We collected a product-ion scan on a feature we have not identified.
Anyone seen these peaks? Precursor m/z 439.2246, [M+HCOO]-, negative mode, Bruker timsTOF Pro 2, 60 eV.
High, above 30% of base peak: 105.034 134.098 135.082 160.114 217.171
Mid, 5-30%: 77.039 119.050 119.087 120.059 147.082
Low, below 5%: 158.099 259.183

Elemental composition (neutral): C24H30N2O3
Putative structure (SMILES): CC(=O)N1CCC(NC(=O)C(Oc2cccc(C(C)C)c2)c2ccccc2)CC1
